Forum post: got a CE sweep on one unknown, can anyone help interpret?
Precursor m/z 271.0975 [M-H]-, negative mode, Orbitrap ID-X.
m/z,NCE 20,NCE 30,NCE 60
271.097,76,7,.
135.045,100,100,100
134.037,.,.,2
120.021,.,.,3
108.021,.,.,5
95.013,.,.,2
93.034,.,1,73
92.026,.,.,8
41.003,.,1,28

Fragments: 135.045 C8H7O2-, 93.034 C6H5O-, 41.003 C2HO-
Formula: C16H16O4
Class: Phenylpropanoids and polyketides > Linear 1,3-diarylpropanoids
Smiles: COc1cc(O)ccc1CCC(=O)c1ccc(O)cc1
Name: Loureirin C
